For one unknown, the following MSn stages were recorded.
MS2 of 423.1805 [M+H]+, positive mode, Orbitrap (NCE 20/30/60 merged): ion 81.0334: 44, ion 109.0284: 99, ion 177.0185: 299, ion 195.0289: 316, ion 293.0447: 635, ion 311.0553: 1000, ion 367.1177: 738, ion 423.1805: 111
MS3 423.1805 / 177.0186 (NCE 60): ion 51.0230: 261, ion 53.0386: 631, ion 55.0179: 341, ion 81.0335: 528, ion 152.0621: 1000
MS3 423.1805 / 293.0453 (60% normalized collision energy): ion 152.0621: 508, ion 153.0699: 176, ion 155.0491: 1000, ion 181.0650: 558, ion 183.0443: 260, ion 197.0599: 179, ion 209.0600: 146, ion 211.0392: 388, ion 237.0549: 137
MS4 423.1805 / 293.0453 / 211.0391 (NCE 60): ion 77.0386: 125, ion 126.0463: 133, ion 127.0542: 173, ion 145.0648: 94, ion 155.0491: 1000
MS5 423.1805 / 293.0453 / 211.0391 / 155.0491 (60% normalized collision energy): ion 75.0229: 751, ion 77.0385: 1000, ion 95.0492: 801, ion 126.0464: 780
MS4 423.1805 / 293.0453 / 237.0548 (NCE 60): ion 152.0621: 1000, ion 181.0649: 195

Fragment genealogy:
C25H27O6+, minus C8H18O gives C17H9O5+, minus C2O2 gives C15H9O3+
{"formula": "C25H26O6", "class": "Isoflavonoids / Isoflavans", "np_class": "Shikimates and Phenylpropanoids; Isoflavonoids", "smiles": "CC(C)=CCc1c(O)c(CC=C(C)C)c2occ(-c3ccc(O)cc3O)c(=O)c2c1O", "name": "8-prenylluteone"}
